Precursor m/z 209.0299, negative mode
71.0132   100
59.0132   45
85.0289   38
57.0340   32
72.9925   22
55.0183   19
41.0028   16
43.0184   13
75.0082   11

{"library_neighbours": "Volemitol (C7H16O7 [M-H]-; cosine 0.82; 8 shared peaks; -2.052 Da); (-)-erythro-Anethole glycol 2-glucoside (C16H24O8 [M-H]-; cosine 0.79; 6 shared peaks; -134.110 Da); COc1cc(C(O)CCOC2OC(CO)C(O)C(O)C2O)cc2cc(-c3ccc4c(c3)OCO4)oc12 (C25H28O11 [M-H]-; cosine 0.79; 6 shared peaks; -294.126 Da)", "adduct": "[M-H]-", "formula": "C6H10O8", "fragments": "85.0289 C4H5O2-, 71.0132 C3H3O2-, 59.0132 C2H3O2-", "diagnostic_ions": "59.0132 = acetate or sugar cross-ring ion", "class": "Organic oxygen compounds / Organooxygen compounds", "np_class": "Fatty acids / Fatty Acids and Conjugates", "smiles": "O=C(O)C(O)C(O)C(O)C(O)C(=O)O", "name": "mucic acid", "reported_from": "Homo sapiens, Solanum lycopersicum, Solanum tuberosum", "instrument": "Orbitrap ID-X", "collision_energy": "NCE 60"}
